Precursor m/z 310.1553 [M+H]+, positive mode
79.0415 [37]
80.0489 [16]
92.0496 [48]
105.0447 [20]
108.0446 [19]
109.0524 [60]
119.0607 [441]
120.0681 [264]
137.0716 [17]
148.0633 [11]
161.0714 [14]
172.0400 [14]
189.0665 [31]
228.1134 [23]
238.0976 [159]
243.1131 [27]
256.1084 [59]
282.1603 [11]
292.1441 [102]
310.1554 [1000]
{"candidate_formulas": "C18H19N3O2 (+1.0 ppm), C11H19N9S (-1.3 ppm), C10H23N5O4S (+3.1 ppm), C16H18F3N3 (+8.9 ppm); 27 CHNOPSFCl formulas within 10 ppm", "formula": "C18H19N3O2", "precursor_ion": "C18H20N3O2+", "smiles": "O=C(Nc1ccc(OCC2CC2)cc1)c1ccnc(C2CC2)n1", "instrument": "Bruker timsTOF Pro 2", "collision_energy": "stepped 20/40/60 eV", "ccs": "189.6"}
